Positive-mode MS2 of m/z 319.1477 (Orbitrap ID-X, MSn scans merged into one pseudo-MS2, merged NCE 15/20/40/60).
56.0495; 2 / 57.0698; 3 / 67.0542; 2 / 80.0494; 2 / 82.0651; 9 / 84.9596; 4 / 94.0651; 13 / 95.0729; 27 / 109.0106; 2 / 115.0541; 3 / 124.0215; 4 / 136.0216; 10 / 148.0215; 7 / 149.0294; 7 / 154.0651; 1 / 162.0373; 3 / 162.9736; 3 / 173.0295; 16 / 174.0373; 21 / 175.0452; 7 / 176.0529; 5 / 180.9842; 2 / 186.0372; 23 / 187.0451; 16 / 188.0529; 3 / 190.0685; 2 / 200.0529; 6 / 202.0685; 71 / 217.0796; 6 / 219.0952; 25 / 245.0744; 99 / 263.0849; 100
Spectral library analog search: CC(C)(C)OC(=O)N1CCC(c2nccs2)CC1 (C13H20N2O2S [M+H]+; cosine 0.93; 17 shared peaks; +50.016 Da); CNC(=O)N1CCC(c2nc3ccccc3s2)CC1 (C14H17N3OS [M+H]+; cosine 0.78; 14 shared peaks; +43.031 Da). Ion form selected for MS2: [M+H]+. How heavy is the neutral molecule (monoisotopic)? 318.1402. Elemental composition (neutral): C17H22N2O2S. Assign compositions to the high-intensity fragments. 263.0849 C13H15N2O2S+; 245.0744 C13H13N2OS+; 219.0952 C12H15N2S+; 202.0685 C12H12NS+; 187.0451 C11H9NS+; 186.0372 C11H8NS+; 174.0373 C10H8NS+; 95.0729 C6H9N+. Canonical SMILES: CC(C)(C)OC(=O)N1CCC(c2nc3ccccc3s2)CC1.
